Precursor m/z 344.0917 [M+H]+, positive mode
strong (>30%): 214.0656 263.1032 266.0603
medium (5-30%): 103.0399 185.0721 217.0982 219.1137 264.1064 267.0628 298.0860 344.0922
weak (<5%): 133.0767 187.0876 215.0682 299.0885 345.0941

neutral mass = 343.0838
formula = C13H17N3O6S
precursor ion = C13H18N3O6S+
fragments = 298.0860 C12H16N3O4S+, 266.0603 C11H12N3O3S+, 263.1032 C13H15N2O4+, 219.1137 C12H15N2O2+, 217.0982 C12H13N2O2+, 214.0656 C8H12N3O2S+, 185.0721 C11H9N2O+, 103.0399 C4H7O3+
smiles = COC(C)(C(=O)O)C(=O)Nc1ccc2c(c1)N(S(N)(=O)=O)CC2
instrument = Bruker timsTOF Pro 2
collision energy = 20 eV
ccs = 181.0
